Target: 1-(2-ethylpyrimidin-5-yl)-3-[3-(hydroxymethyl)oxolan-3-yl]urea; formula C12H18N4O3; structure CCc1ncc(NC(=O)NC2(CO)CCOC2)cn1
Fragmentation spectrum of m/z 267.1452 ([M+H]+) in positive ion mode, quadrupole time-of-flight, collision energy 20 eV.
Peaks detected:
118.0867 0.13 (C5H12NO2+), 124.0874 0.10 (C6H10N3+), 150.0667 1.00 (C7H8N3O+), 267.1456 0.32 (C12H19N4O3+)
